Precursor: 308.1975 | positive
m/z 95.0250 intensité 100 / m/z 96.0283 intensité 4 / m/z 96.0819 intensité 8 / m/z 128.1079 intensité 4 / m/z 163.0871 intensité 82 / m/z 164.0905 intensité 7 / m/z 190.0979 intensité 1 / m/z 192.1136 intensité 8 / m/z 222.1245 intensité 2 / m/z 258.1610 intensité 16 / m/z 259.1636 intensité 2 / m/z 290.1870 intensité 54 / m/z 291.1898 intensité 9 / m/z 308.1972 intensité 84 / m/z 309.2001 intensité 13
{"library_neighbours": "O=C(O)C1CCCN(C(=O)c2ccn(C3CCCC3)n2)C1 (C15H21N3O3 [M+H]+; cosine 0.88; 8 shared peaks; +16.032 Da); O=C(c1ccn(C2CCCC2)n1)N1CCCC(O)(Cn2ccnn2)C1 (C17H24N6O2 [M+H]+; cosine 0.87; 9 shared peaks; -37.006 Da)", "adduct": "[M+H]+", "neutral_mass": "307.1896", "formula": "C16H25N3O3", "fragments": "290.1870 C16H24N3O2+, 163.0871 C9H11N2O+, 95.0250 C4H3N2O+", "smiles": "COCC1(O)CCN(C(=O)c2ccn(C3CCCC3)n2)CC1", "name": "1-(1-cyclopentyl-1H-pyrazole-3-carbonyl)-4-(methoxymethyl)piperidin-4-ol", "instrument": "Bruker timsTOF Pro 2", "collision_energy": "20/40/60 eV combined", "ccs": "176.8"}
